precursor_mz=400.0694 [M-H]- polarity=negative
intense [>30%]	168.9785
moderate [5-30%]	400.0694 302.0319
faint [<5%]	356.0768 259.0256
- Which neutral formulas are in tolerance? C17H15ClF3N3O3 (+3.2 ppm), C22H15ClF3NO (-6.9 ppm), C11H20ClF4N3O4S (-8.1 ppm), C16H12F5N5S (+8.3 ppm); 205 CHNOPSFCl formulas within 10 ppm
- Elemental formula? C17H15ClF3N3O3
- Can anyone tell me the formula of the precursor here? C17H14ClF3N3O3-
- Which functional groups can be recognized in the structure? carboxylic acid, amide, benzene ring, pyrazole, trifluoromethyl, aryl chloride
- Resolved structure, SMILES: c1cc(Cn2cc(Cl)c(C(F)(F)F)n2)ccc1C(=O)NCC1(C(=O)O)CC1
- Instrument: Bruker timsTOF Pro 2
- Collision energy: 40 eV
- Collision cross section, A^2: 201.2
